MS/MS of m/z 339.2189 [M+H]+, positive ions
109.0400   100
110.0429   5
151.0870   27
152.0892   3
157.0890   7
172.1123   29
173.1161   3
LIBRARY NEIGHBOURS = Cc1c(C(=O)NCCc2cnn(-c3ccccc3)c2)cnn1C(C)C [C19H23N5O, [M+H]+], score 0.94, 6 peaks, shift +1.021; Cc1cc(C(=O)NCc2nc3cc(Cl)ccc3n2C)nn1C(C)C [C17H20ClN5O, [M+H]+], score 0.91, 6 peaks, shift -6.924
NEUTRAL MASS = 338.2107
CANDIDATE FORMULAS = C18H31N2O2P (-2.0 ppm), C20H26N4O (+2.8 ppm), C14H28F2N4O3 (-3.9 ppm); 24 CHNOPSFCl formulas within 10 ppm
FORMULA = C20H26N4O
FRAGMENTS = 172.1123 C12H14N+; 157.0890 C11H11N+; 151.0870 C8H11N2O+; 109.0400 C5H5N2O+
GROUPS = amide; benzene ring; indole; pyrazole
NAME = N-[2-(1,7-dimethyl-1H-indol-3-yl)ethyl]-5-methyl-1-(propan-2-yl)-1H-pyrazole-4-carboxamide
SMILES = Cc1cccc2c(CCNC(=O)c3cnn(C(C)C)c3C)cn(C)c12
INSTRUMENT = Bruker timsTOF Pro 2
COLLISION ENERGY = 40 eV
CCS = 182.8
